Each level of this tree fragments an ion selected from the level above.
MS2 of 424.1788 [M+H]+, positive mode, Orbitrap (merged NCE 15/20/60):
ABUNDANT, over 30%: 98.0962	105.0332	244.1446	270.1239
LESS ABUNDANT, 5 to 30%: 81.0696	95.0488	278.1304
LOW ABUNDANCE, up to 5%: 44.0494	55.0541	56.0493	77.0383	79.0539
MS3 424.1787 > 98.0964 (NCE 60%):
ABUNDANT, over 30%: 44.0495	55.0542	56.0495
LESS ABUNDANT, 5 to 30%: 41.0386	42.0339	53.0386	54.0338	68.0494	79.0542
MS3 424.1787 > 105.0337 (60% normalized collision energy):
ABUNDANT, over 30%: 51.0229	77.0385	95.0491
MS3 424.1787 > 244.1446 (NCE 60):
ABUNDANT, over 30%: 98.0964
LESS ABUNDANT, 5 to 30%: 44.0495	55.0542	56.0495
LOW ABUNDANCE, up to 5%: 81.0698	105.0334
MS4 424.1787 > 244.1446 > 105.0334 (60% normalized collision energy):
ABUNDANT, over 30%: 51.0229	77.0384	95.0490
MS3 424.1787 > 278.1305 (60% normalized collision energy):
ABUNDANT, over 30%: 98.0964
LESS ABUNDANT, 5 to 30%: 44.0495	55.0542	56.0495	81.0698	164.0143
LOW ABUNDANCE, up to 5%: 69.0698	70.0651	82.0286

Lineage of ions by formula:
C22H23FN5O3+ -(C16H11FN4O3)-> C6H12N+
C22H23FN5O3+ -(C15H18FN5O2)-> C7H5O+
C22H23FN5O3+ -(C8H5FN2O2)-> C14H18N3O+ -(C7H13N3)-> C7H5O+
C22H23FN5O3+ -(C8H6N2O)-> C14H17FN3O2+
1. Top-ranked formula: C22H22FN5O3
2. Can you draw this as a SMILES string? NC(=O)c1cc(NC(=O)N2CCCCCC2c2noc(-c3ccccc3)n2)ccc1F
